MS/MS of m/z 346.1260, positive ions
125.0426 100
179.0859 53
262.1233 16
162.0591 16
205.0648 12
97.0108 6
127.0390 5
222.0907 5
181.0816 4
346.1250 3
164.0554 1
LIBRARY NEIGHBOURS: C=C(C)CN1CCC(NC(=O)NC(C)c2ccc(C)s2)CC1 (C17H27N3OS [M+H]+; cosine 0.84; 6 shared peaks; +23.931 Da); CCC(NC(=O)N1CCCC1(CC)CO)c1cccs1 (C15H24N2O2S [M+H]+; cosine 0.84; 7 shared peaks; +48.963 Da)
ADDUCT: [M+H]+
CANDIDATE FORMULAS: C14H20F5NOS (+0.4 ppm), C14H23N3O3S2 (+1.9 ppm), C9H18F3N7O2S (-2.2 ppm), C14H15F4N5O (-7.4 ppm), C10H25ClN5O2PS (+9.3 ppm); 70 CHNOPSFCl formulas within 10 ppm
FORMULA: C14H23N3O3S2
FRAGMENTS: 262.1233 C10H20N3O3S+, 205.0648 C7H13N2O3S+, 162.0591 C6H12NO2S+, 125.0426 C7H9S+, 97.0108 C5H5S+
SMILES: CCC(NC(=O)NC1CCN(S(C)(=O)=O)CC1)c1cccs1
INSTRUMENT: Bruker timsTOF Pro 2
COLLISION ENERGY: 20 eV
CCS: 174.6
